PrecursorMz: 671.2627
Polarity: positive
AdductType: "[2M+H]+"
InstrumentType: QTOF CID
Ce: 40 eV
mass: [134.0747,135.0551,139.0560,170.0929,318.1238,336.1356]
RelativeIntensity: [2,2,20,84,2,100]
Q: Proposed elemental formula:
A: C16H18FN3O4
Q: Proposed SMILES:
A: COc1ccc(F)cc1CC(=O)NC1COCC1Oc1cn[nH]c1
Q: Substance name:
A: 2-(5-fluoro-2-methoxyphenyl)-N-[(3S,4S)-4-(1H-pyrazol-4-yloxy)oxolan-3-yl]acetamide
